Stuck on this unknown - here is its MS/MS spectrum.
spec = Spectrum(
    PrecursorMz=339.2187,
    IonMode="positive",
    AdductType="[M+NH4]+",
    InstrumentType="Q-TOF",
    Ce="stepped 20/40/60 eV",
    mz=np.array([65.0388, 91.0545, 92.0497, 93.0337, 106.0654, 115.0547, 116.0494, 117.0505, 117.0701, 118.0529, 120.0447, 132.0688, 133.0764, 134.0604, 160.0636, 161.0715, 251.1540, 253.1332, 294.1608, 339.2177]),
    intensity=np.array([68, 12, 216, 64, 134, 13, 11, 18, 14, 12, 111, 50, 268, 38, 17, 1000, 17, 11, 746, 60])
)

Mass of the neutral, [M+NH4]+ basis: 339.2187 - 18.0338 = 321.1849 Da
Note: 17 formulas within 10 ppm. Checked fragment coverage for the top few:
C17H24FN3O2 -1.2 ppm, 98%
C20H23N3O +2.4 ppm, 99%
C13H20FN9 +7.2 ppm, 99%
Candidates C17H24FN3O2 and C20H23N3O share identical fragment coverage; final call C17H24FN3O2 (-1.2 ppm, RDBE 7).
So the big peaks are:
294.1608 C15H21FN3O2+, loss of C2H7N
161.0715 C9H9N2O+, loss of C8H19FN2O
133.0764 C8H9N2+, loss of C9H19FN2O2
120.0447 C7H6NO+, loss of C10H22FN3O
92.0497 C6H6N+, loss of C11H22FN3O2
The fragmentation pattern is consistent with C1CN(C(=O)NC2CCCOc3ccc(F)cc32)CCCN1C, formula C17H24FN3O2.
